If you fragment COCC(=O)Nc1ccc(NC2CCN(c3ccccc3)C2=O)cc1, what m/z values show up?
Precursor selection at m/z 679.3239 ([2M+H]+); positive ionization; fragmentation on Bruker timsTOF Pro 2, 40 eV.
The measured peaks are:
minor, up to 5%	322.1557
moderate, 5 to 30%	247.1085, 106.0662, 280.1446
major, over 30%	340.1669, 207.1134
CCS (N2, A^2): 262.7
